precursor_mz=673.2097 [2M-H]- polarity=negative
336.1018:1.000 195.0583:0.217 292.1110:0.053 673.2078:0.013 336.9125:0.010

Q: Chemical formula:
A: C17H20ClNO4
Q: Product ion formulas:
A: 336.1018 C17H19ClNO4-, 292.1110 C16H19ClNO2-, 195.0583 C11H12ClO-
Q: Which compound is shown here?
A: 1-[4-(3-chlorophenyl)oxane-4-carbonyl]pyrrolidine-3-carboxylic acid
Q: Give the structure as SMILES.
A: O=C(O)C1CCN(C(=O)C2(c3cccc(Cl)c3)CCOCC2)C1
Q: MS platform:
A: Bruker timsTOF Pro 2
Q: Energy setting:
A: 20/40/60 eV combined
Q: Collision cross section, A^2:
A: 250.5
